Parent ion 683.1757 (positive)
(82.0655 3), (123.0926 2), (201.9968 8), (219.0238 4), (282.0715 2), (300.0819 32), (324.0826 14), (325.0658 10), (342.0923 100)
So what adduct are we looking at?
[2M+H]+
If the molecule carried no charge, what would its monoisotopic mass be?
341.0846
Give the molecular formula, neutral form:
C14H16FN3O4S
Which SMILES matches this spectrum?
NS(=O)(=O)c1ccc(C(=O)N2C3CCC2CC(=O)NC3)c(F)c1
Library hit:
3-fluoro-4-{4-oxo-3,9-diazabicyclo[4.2.1]nonane-9-carbonyl}benzene-1-sulfonamide
Which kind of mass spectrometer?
Bruker timsTOF Pro 2
CE:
20/40/60 eV combined
CCS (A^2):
240.8
